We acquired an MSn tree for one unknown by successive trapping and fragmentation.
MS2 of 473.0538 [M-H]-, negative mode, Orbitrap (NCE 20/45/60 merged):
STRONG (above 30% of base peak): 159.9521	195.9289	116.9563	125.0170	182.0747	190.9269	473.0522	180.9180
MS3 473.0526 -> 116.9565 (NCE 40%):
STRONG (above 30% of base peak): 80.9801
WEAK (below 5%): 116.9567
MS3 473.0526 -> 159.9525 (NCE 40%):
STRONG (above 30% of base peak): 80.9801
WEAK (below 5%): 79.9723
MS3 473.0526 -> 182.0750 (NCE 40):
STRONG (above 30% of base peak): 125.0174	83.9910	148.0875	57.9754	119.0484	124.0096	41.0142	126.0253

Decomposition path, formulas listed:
C18H22ClN4O3S3- -(C14H20N4O3S2)-> C4H2ClS-
C18H22ClN4O3S3- -(C14H20ClN3OS)-> C4H2NO2S2-
C18H22ClN4O3S3- -(C10H10ClNO3S2)-> C8H12N3S-
1. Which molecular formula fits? C18H23ClN4O3S3
2. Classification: Piperidinecarboxylic acids and derivatives
3. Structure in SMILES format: CCN1CCc2nc(NC(=O)C3CCN(S(=O)(=O)c4ccc(Cl)s4)CC3)sc2C1
